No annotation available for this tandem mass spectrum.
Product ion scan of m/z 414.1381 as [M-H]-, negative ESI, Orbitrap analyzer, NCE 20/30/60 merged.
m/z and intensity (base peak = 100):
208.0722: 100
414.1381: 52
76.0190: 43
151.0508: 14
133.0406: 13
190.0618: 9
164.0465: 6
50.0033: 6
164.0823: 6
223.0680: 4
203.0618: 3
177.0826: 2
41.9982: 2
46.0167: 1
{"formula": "C20H19F2N5O3", "smiles": "Cn1c(=O)c2cc(C(=O)NC3CCN(c4ccc(F)cc4F)C3)cnc2n(C)c1=O"}
